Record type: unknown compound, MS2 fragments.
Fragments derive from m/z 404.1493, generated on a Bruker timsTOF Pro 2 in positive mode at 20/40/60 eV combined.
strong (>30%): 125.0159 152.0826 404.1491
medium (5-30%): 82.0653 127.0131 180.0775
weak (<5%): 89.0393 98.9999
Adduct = [M+H]+
Formula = C19H22ClN5O3
Groups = amide, lactam, benzene ring, piperazine, aryl chloride
Smiles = O=C(Cn1nc2n(c1=O)CCCC2)N1CCN(Cc2ccc(Cl)cc2)C(=O)C1
